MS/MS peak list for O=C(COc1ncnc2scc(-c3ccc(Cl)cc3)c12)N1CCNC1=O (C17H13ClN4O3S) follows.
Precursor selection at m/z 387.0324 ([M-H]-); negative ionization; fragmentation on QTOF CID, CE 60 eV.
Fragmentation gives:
• [275.0056, 62]
• [260.9891, 1000]
• [166.9708, 288]
